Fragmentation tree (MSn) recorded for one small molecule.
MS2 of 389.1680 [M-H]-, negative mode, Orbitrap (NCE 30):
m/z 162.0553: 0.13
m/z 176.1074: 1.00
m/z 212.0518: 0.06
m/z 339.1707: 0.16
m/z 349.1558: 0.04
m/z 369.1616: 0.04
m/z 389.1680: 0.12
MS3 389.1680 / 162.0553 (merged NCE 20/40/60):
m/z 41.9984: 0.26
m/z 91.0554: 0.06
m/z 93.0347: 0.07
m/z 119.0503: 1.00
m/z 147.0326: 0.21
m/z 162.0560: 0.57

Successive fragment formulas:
C21H23F2N2O3-, minus C12H15F2NO gives C9H8NO2-
Give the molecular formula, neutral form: C21H24F2N2O3. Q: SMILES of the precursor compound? CC(NC(=O)N1CCC(c2ccc(O)cc2)CC1)c1cccc(OC(F)F)c1.
